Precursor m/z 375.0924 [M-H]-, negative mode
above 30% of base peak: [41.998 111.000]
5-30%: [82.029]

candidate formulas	C11H18FN8O2PS (+0.4 ppm), C13H26Cl2N2O4S (+1.7 ppm), C19H18ClFN2O3 (+1.8 ppm), C16H25Cl2F3S (-2.5 ppm), C15H16F4N4OS (+4.2 ppm); 74 CHNOPSFCl formulas within 5 ppm
formula	C19H18ClFN2O3
precursor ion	C19H17ClFN2O3-
diagnostic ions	41.998 = cyanate
groups	amide, lactam, methoxy, benzene ring, aryl fluoride, aryl chloride
smiles	COc1ccc(Cl)cc1C(=O)NCC1CC(=O)N(c2ccc(F)cc2)C1
instrument	Orbitrap ID-X
collision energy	NCE 60%
